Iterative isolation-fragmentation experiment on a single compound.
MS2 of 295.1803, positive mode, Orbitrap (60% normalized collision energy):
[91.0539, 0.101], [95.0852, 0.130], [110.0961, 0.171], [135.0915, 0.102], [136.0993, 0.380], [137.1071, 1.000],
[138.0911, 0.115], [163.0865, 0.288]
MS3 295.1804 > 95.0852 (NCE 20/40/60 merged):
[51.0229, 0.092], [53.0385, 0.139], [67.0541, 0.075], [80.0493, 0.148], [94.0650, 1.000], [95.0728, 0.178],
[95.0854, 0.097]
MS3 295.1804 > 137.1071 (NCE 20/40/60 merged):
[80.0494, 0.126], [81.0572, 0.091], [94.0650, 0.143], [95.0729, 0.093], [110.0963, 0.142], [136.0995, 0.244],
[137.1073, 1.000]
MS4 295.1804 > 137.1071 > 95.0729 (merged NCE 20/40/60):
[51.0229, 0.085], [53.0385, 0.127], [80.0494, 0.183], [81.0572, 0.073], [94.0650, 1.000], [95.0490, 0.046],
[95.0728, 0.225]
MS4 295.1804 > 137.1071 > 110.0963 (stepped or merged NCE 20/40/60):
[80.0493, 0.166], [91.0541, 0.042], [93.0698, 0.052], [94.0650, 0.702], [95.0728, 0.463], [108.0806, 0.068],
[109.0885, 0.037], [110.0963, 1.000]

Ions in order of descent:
C19H23N2O+ -(C11H10O)-> C8H13N2+ -(C2H4N)-> C6H9N+
C19H23N2O+ -(C11H10O)-> C8H13N2+ -(CHN)-> C7H12N+
Adduct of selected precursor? [M+H]+
Formula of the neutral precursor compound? C19H22N2O
Structure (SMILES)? c1(NC(=O)C2CC2c2ccccc2C)c(C)cc(C)nc1C
